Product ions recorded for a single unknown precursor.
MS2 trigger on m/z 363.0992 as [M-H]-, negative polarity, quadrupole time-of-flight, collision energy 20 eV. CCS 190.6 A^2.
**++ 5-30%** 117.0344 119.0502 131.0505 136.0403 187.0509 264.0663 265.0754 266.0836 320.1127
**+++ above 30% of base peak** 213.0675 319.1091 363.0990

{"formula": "C20H16N2O5", "smiles": "O=C(c1cc(=O)c2ccccc2o1)N(Cc1ccc([N+](=O)[O-])cc1)C1CC1"}
